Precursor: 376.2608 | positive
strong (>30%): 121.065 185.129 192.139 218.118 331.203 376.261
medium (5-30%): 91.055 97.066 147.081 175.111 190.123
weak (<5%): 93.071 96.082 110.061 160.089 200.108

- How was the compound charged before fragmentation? [M+H]+
- What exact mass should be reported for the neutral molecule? 375.2522
- Which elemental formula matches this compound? C21H33N3O3
- Annotated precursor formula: C21H34N3O3+
- Proposed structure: COc1ccccc1CC1CCCN1C(=O)NCC1(N(C)C)CCOCC1
- MS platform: Bruker timsTOF Pro 2
- Energy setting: 20/40/60 eV combined
